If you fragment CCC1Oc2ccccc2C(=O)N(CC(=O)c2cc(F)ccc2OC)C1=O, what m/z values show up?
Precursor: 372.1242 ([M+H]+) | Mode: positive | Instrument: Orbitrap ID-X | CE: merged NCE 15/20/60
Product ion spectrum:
70.0647 6
91.0537 8
105.0693 6
115.0537 26
117.0695 7
121.0280 17
139.0549 20
194.0613 9
224.1083 100
234.0926 9
344.1291 16
372.1241 9
